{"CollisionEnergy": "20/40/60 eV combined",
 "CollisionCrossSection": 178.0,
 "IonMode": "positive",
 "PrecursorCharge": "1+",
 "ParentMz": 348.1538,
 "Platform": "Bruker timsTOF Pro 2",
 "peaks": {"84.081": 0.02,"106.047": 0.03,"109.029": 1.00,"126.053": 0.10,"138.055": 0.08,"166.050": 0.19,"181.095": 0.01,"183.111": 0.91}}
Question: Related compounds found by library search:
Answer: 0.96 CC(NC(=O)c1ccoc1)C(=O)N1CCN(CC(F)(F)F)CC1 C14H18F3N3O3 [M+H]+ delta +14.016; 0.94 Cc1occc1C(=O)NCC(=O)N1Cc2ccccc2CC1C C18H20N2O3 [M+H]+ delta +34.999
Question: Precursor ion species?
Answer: [M+H]+
Question: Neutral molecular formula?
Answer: C15H20F3N3O3
Question: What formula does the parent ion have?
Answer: C15H21F3N3O3+
Question: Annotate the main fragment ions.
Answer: 183.111 C7H14F3N2+; 166.050 C8H8NO3+; 109.029 C6H5O2+
Question: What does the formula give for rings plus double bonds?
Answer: 6
Question: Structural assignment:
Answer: Cc1occc1C(=O)NCC(=O)N1CCN(CC(F)(F)F)C(C)C1
